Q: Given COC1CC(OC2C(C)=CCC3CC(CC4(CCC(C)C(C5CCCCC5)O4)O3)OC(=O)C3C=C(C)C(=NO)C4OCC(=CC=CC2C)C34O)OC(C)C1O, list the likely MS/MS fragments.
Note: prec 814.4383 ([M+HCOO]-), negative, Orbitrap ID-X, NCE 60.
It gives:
57.0340 ... 0.350 C3H5O-
85.0289 ... 1.000 C4H5O2-
139.1121 ... 0.334 C9H15O-
196.0760 ... 0.085
210.0911 ... 0.119
212.0706 ... 0.093
212.1066 ... 0.099
222.0554 ... 0.087
223.0627 ... 0.096
225.0910 ... 0.113
226.0868 ... 0.128
228.1023 ... 0.080
236.0707 ... 0.077
237.0790 ... 0.090
238.0862 ... 0.580
240.0658 ... 0.084
